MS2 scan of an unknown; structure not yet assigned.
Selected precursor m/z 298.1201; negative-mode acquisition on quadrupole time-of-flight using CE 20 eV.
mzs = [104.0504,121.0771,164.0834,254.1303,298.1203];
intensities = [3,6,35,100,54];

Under [M-H]-, neutral M equals 298.1201 + 1.0073 = 299.1274 Da.
The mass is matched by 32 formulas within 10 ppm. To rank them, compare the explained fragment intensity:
C16H17N3O3 +1.3 ppm, 100%
C13H18FN3O4 -2.5 ppm, 100%
C14H22NO4P -4.2 ppm, 100%
C10H18N7O2P +4.7 ppm, 100%
C15H22ClNO3 -4.8 ppm, 100%
Tied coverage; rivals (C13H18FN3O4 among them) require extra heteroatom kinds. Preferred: C16H17N3O3, +1.3 ppm, RDBE 10.
Taking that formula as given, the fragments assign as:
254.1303 C15H16N3O-, loss of carbon dioxide (CO2)
164.0834 C8H10N3O-, loss of C8H6O2
121.0771 C7H9N2-, loss of C9H7NO3
104.0504 C7H6N-, loss of C9H10N2O3
Solution: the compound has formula C16H17N3O3 and SMILES c1cc(C(=O)O)ccc1CNC(=O)c1cc(C2CC2)nn1C.
